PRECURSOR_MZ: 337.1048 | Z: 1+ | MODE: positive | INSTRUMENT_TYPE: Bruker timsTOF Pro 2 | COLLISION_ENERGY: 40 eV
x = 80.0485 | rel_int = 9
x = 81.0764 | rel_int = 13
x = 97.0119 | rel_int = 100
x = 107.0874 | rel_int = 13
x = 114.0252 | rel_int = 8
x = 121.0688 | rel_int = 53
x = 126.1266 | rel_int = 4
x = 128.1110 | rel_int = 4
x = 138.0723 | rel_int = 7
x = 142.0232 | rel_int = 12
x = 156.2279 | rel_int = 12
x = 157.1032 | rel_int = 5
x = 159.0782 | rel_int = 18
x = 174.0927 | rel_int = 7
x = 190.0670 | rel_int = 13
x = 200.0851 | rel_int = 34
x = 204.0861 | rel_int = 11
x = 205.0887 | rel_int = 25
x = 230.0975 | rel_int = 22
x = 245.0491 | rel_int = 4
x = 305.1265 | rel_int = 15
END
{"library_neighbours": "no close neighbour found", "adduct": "[M+H]+", "neutral_mass": "336.0966", "candidate_formulas": "C9H17F4N4O3P (+0.2 ppm), C14H14F2N6S (+1.9 ppm), C16H20N2O2S2 (+2.7 ppm), C14H17N4O4P (-3.6 ppm), C13H22ClN2O4P (-9.1 ppm); 92 CHNOPSFCl formulas within 10 ppm", "formula": "C16H20N2O2S2", "fragments": "114.0252 C4H6N2S+, 97.0119 C5H5S+", "smiles": "CN(C)S(=O)(=O)N(Cc1cccs1)C1Cc2ccccc2C1"}
